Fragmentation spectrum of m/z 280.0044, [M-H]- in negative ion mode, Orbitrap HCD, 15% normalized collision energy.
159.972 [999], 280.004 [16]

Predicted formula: C12H9Cl2N3O. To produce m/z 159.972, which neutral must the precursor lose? C6H4N2O. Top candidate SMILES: O=C(Nc1cccnc1)Nc1cc(Cl)ccc1Cl.
